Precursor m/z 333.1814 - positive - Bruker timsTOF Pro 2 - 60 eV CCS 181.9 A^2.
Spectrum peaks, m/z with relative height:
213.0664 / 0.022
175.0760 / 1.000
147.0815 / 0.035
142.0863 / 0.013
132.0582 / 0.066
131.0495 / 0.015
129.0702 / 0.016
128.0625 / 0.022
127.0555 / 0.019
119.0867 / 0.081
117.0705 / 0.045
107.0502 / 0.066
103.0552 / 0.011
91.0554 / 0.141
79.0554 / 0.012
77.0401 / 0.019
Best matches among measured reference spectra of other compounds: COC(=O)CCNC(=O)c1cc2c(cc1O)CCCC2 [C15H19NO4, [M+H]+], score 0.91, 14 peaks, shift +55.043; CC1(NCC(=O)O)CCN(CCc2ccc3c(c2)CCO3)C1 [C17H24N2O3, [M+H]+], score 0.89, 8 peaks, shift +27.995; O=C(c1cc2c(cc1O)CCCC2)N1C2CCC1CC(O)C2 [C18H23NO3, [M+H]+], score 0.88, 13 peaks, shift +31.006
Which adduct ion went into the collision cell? [M+H]+
Chemical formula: C18H24N2O4
Interpreted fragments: 175.0760 C11H11O2+, 132.0582 C9H8O+, 119.0867 C9H11+, 107.0502 C7H7O+, 91.0554 C7H7+
Which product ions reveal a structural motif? 107.0502 = hydroxybenzyl, 91.0554 = benzyl/tropylium
How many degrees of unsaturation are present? 8
Q: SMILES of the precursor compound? C(N)(=O)C1(CNC(=O)c2cc3c(cc2O)CCCC3)CCOCC1
